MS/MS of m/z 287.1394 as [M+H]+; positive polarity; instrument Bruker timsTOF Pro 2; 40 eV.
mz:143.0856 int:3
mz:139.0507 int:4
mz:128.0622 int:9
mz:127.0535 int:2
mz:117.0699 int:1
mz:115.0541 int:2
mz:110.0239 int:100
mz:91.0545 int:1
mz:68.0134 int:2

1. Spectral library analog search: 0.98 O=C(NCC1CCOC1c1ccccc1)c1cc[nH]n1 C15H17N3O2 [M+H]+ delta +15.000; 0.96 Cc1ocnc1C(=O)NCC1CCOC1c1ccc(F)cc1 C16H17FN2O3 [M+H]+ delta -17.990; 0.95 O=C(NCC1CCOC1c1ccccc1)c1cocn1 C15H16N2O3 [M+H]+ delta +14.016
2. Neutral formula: C16H18N2O3
3. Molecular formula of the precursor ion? C16H19N2O3+
4. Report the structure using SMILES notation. Cc1ocnc1C(=O)NCC1CCOC1c1ccccc1
